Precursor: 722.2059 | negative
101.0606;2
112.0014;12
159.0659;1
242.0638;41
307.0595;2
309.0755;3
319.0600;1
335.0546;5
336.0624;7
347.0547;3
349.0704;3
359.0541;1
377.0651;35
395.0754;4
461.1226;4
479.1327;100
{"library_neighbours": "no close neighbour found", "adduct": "[M-H]-", "neutral_mass": "723.2139", "formula": "C34H36F3NO13", "name": "Valrubicin", "smiles": "CCCCC(=O)OCC(=O)C1(O)Cc2c(O)c3c(c(O)c2C(OC2CC(NC(=O)C(F)(F)F)C(O)C(C)O2)C1)C(=O)c1c(OC)cccc1C3=O", "instrument": "Orbitrap ID-X", "collision_energy": "NCE 20%"}
